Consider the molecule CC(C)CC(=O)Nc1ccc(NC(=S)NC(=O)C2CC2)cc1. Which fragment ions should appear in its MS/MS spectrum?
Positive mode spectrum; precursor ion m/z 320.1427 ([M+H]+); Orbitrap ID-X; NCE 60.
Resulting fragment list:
intense:
44.013 [CH2NO+],57.070 [C4H9+],69.033 [C4H5O+],86.060 [C4H8NO+],93.057 [C6H7N+],109.076 [C6H9N2+],151.032 [C7H7N2S+],193.133 [C11H17N2O+],235.090 [C12H15N2OS+]
moderate:
41.039 [C3H5+],43.054 [C3H7+],124.021
